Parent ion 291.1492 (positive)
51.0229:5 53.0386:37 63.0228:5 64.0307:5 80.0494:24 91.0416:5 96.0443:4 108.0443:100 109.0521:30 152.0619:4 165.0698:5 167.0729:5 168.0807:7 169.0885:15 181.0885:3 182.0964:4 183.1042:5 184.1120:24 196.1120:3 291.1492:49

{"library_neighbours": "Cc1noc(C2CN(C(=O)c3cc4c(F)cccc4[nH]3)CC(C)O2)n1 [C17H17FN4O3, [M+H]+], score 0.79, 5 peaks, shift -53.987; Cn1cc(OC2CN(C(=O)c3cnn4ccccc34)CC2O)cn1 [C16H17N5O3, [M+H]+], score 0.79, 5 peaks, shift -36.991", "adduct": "[M+H]+", "formula": "C19H18N2O", "smiles": "Cc1ccc(-c2ccccc2)cc1NCc1ccc(=O)[nH]c1", "instrument": "Orbitrap ID-X, MSn scans merged into one pseudo-MS2", "collision_energy": "merged NCE 20/40/45/60"}
